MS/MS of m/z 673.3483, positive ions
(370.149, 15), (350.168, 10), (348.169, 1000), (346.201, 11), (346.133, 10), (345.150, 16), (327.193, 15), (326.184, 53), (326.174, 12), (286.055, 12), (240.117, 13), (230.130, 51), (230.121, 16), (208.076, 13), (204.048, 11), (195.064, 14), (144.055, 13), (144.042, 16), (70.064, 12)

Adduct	[2M+Na]+
Formula	C19H23N3O2
Rdbe	10
Smiles	O=C(NC1CCN(C(=O)C2CCCC2)C1)c1cccc2cc[nH]c12
Instrument	Bruker timsTOF Pro 2
Collision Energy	60 eV
Ccs	247.9
